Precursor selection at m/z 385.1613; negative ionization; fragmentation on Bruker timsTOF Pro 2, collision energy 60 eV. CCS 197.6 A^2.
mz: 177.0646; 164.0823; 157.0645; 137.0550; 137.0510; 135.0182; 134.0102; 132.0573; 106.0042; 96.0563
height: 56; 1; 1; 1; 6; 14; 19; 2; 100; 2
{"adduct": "[M-H]-", "formula": "C16H21F3N6O2", "smiles": "COCc1nc2n(n1)CC(NC(=O)c1cnn(C(C)C)c1C(F)(F)F)CC2"}
